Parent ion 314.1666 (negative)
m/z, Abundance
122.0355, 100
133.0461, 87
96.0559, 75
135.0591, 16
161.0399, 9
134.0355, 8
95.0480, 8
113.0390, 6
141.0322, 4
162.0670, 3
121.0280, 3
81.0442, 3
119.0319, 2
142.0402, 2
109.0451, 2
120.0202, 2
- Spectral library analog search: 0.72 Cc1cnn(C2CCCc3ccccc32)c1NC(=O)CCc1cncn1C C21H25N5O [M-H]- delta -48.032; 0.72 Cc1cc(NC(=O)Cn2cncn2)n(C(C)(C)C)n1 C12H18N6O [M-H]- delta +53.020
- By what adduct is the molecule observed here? [M-H]-
- exact_mass_neutral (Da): 315.1747
- Which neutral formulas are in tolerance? C8H20F3N9O (-1.3 ppm), C18H22FN3O (-2.6 ppm), C10H21N9O3 (-9.1 ppm); 23 CHNOPSFCl formulas within 10 ppm
- Which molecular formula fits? C18H22FN3O
- Report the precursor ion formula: C18H21FN3O-
- Structure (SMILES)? c1cc(C2CC2C(=O)Nc2cc(C)nn2C(C)(C)C)ccc1F
- Molecule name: N-(1-tert-butyl-3-methyl-1H-pyrazol-5-yl)-2-(4-fluorophenyl)cyclopropane-1-carboxamide
- Instrument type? Bruker timsTOF Pro 2
- Energy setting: 60 eV
- Collision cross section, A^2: 196.1
